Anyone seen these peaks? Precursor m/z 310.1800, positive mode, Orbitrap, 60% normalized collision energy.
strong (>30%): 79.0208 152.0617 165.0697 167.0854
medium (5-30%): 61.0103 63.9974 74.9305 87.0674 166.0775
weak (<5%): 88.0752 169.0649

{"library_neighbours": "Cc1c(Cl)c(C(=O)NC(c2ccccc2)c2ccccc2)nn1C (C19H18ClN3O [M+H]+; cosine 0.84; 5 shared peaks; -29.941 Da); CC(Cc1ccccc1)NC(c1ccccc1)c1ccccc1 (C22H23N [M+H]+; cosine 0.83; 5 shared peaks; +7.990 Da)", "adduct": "[M+H-H2O]+", "neutral_mass": "327.1834", "candidate_formulas": "C20H25NO3 (-0.5 ppm), C11H27FN5O3P (-0.8 ppm), C15H26ClN5O (+2.1 ppm), C14H26N5O2P (+2.7 ppm), C14H31Cl2N3O (-3.5 ppm); 15 CHNOPSFCl formulas within 5 ppm", "formula": "C20H25NO3", "fragments": "167.0854 C13H11+; 166.0775 C13H10+; 165.0697 C13H9+; 88.0752 C4H10NO+; 87.0674 C4H9NO+", "rdbe": "9", "class": "Benzenoids > Benzene and substituted derivatives > Diphenylmethanes", "groups": "ester; alcohol; tertiary amine; benzene ring", "smiles": "CCN(CC)CCOC(=O)C(O)(c1ccccc1)c1ccccc1", "name": "Benactyzine"}
